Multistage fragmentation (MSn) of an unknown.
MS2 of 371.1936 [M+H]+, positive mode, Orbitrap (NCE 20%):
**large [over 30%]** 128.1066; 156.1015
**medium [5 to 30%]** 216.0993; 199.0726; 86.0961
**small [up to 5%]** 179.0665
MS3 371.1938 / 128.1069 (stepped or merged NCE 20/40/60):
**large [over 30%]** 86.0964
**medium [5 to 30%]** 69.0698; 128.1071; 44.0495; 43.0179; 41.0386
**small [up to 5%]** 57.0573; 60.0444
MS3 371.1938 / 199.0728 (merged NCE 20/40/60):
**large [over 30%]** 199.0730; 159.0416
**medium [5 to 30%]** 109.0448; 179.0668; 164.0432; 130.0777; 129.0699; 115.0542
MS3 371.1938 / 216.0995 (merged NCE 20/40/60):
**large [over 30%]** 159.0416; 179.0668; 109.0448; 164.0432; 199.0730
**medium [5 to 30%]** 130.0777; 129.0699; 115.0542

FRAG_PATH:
C19H26F3N2O2+, minus C12H12F3NO gives C7H14NO+
C19H26F3N2O2+, minus C8H16N2O2 gives C11H10F3+
C19H26F3N2O2+, minus C8H13NO2 gives C11H13F3N+
Formula	C19H25F3N2O2
Smiles	CC(=O)NC(C(=O)NC1CC(c2ccc(C(F)(F)F)cc2)C1)C(C)CC
